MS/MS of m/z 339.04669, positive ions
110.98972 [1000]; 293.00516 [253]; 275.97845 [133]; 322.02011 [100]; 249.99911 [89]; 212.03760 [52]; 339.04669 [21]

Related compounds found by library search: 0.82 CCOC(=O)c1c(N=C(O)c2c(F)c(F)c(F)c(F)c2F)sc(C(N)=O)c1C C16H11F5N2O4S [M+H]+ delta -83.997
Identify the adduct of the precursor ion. [M+H]+
What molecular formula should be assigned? C14H14N2O4S2
Looking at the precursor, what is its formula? C14H15N2O4S2+
Which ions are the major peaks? 322.02011 C14H12NO4S2+; 293.00516 C12H9N2O3S2+; 275.97845 C12H6NO3S2+; 249.99911 C11H8NO2S2+; 110.98972 C5H3OS+
Give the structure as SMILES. CCOC(=O)c1c(NC(=O)c2cccs2)sc(C(N)=O)c1C
Which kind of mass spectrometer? Orbitrap ID-X
Collision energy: NCE 30
